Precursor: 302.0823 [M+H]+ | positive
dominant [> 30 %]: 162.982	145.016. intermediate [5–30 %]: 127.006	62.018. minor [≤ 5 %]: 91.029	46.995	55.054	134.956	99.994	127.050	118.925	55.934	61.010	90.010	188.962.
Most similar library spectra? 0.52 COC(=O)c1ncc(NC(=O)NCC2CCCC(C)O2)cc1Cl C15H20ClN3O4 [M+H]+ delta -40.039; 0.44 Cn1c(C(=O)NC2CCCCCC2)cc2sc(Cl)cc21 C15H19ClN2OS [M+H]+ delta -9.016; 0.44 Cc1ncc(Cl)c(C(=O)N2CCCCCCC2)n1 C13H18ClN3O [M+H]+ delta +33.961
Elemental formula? C13H17Cl2N3O
Peak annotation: 162.982 C5H5Cl2N2+; 127.006 C5H4ClN2+
Compound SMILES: C1(NC(=O)Nc2cc(Cl)nc(Cl)c2)CCCCCC1
Instrument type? Orbitrap ID-X
Collision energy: NCE 60%
